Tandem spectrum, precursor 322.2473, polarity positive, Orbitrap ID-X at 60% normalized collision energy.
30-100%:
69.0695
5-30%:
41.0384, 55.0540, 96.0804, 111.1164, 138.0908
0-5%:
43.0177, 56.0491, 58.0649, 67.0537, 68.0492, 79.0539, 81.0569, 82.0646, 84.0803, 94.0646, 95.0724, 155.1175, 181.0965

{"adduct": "[M+H]+", "formula": "C18H31N3O2", "smiles": "Cc1noc(C)c1C(C)CNC(=O)N(C)C1CCC(C)(C)CC1"}
